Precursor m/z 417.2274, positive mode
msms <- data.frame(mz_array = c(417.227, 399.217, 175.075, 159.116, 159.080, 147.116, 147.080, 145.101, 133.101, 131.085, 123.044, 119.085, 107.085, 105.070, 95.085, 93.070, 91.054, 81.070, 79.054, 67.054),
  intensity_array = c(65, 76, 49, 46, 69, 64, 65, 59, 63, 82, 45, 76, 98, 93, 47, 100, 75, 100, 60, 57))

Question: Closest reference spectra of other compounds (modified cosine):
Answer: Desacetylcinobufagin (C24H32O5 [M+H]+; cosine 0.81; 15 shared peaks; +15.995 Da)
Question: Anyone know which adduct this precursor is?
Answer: [M+H]+
Question: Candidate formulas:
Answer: C20H28F4N4O (+0.5 ppm), C24H32O6 (+0.6 ppm), C17H32N6O4S (-1.1 ppm), C15H26F2N10O2 (-1.7 ppm), C18H33FN6S2 (+2.2 ppm); 50 CHNOPSFCl formulas within 5 ppm
Question: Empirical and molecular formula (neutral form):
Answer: C24H32O6
Question: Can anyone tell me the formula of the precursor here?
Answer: C24H33O6+
Question: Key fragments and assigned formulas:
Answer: 107.085 C8H11+, 93.070 C7H9+, 81.070 C6H9+
Question: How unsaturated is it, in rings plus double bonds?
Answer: 9
Question: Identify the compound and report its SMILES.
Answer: CC12CCC(O)CC1CCC1C2C(=O)C(O)C2(C)C(c3ccc(=O)oc3)CCC12O
Question: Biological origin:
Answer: Bufo gargarizans, Bufo bufo
Question: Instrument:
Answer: Orbitrap ID-X
Question: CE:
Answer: NCE 60%
